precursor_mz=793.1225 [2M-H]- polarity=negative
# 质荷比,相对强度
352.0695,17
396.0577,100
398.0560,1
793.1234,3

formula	C17H19NO6S2
fragments	396.0577 C17H18NO6S2-, 352.0695 C16H18NO4S2-
smiles	CC(C(=O)Nc1ccc2sc(C(=O)O)cc2c1)S(=O)(=O)C1CCOCC1
instrument	Bruker timsTOF Pro 2
collision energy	20 eV
ccs	277.9
